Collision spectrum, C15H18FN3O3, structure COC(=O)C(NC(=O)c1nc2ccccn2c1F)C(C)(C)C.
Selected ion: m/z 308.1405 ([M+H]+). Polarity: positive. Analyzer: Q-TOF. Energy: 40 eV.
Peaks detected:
≤ 5 %: 141.0107
5–30 %: 135.0358 [C7H4FN2+]	180.0572 [C8H7FN3O+]
> 30 %: 163.0309 [C8H4FN2O+]
Collision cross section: 173.5
